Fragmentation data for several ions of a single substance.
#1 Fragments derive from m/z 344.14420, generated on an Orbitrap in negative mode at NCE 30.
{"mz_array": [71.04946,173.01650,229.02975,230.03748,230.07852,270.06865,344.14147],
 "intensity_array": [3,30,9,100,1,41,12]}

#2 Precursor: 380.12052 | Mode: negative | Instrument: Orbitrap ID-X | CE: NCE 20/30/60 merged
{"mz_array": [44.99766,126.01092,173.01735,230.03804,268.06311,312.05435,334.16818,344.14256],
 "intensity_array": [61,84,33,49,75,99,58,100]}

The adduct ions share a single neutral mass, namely 345.1515 from 344.14420 as [M-H]-; 345.1511 from 380.12052 as [M+Cl]-.
Formula: C18H23N3O2S
Fragments: from the [M+Cl]- precursor, 344.14256 C18H22N3O2S-; 173.01735 C9H5N2S-
Smiles: C(CCOCCCC)N1CC(=O)C(c2nc3ccccc3s2)=C1N
Name: (Chimeric precursor selection)
